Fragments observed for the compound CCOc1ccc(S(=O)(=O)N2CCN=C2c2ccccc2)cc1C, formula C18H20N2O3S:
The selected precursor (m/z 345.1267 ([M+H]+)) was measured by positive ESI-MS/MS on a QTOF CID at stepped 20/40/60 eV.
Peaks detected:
strong (>30%): 91.054 135.081 199.043 345.127
medium (5-30%): 77.039 79.054 105.070 106.042 107.049 115.055 117.066 123.045 145.077 151.076 163.087 242.085
Collision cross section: 178.4
